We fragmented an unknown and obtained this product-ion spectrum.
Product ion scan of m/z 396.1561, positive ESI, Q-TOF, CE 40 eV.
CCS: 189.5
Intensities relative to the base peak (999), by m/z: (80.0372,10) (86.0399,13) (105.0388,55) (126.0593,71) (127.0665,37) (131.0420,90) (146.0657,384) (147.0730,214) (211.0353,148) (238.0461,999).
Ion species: [M+H]+. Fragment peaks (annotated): 147.0730 C6H9F2N2+, 131.0420 C5H5F2N2+, 127.0665 C6H8FN2+. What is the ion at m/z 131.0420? C5H5F2N2+. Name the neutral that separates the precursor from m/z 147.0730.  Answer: C13H15NO2S. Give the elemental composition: C19H23F2N3O2S. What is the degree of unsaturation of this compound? 9. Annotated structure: Cc1cc(C)cc(C2=CCN(S(=O)(=O)c3c(C(F)F)c(C)nn3C)CC2)c1.
